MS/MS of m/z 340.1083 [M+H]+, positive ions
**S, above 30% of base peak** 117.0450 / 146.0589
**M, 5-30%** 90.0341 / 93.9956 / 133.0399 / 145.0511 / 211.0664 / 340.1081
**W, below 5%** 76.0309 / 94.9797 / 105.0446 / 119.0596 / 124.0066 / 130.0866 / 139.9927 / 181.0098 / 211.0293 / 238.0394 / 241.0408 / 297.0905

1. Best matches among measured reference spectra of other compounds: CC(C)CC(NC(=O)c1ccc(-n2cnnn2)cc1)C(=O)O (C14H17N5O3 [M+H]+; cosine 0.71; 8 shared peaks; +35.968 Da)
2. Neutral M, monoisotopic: 339.1001
3. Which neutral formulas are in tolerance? C15H18ClF4NO (-0.8 ppm), C13H17N5O4S (+2.6 ppm), C11H19F2N5OS2 (+3.3 ppm), C15H15F2N3O4 (-6.0 ppm), C17H9N9 (+8.6 ppm); 75 CHNOPSFCl formulas within 10 ppm
4. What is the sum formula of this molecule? C13H17N5O4S
5. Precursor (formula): C13H18N5O4S+
6. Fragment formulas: 145.0511 C7H5N4+, 124.0066 C2H6NO3S+
7. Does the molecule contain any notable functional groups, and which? ester; methoxy; sulfonamide; benzene ring
8. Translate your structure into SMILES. CCCN(CC(=O)OC)S(=O)(=O)c1ccc(-n2cnnn2)cc1
9. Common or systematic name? methyl 2-[N-propyl-4-(1H-1,2,3,4-tetrazol-1-yl)benzenesulfonamido]acetate
10. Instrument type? Bruker timsTOF Pro 2
11. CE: 40 eV
12. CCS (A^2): 187.1
